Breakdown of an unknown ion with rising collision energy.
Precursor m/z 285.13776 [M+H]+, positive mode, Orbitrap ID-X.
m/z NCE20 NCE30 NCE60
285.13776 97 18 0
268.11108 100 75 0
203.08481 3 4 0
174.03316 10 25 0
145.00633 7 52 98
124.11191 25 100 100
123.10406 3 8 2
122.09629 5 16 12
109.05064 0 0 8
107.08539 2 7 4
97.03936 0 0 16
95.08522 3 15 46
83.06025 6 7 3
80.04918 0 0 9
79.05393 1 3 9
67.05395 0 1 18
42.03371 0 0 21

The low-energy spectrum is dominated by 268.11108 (C12H18N3O2S+), the high-energy spectrum by 124.11191 (C8H14N+).
Molecular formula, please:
C12H20N4O2S
Structure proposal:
NC1CCCC2CN(S(=O)(=O)c3cn[nH]c3C)CC12
